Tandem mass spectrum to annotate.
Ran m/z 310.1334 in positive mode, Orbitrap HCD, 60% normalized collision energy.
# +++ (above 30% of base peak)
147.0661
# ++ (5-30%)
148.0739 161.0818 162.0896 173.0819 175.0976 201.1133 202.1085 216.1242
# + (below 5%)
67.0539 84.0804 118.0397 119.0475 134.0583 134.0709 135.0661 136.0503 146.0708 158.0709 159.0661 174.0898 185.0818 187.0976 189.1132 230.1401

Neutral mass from [M+H]+: 310.1334 - 1.0073 = 309.1261 Da.
Mass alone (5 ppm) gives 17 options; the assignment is C13H19N5O2S, error +0.6 ppm, RDBE 7.
Interpreting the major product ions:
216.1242 C11H14N5+, loss of C2H6O2S
202.1085 C10H12N5+, loss of C3H8O2S
201.1133 C11H13N4+, loss of C2H7NO2S
175.0976 C9H11N4+, loss of C4H9NO2S
173.0819 C9H9N4+, loss of C4H11NO2S
162.0896 C8H10N4+, loss of C5H10NO2S
161.0818 C8H9N4+, loss of C5H11NO2S
148.0739 C7H8N4+, loss of C6H12NO2S
147.0661 C7H7N4+, loss of C6H13NO2S
Conclusion: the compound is CN(C1CCN(c2ncnc3[nH]ccc23)CC1)S(C)(=O)=O, formula C13H19N5O2S.
